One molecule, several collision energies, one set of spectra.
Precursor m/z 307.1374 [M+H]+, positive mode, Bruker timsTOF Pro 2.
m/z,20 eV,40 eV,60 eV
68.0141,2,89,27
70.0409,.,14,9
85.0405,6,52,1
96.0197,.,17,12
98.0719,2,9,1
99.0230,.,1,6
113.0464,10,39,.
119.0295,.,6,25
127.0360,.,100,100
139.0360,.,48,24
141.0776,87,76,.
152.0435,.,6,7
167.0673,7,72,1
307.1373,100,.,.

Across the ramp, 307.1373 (C15H17F2N4O+) is the base peak at the low end and 127.0360 (C7H5F2+) at the high end.
Determine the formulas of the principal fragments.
167.0673 C10H9F2+, 141.0776 C5H9N4O+, 139.0360 C8H5F2+, 127.0360 C7H5F2+, 119.0295 C8H4F+, 113.0464 C3H5N4O+, 96.0197 C3H2N3O+, 70.0409 C2H4N3+
Molecular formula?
C15H16F2N4O
Please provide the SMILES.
CCn1nncc1C(=O)NC1(c2ccc(F)cc2F)CCC1
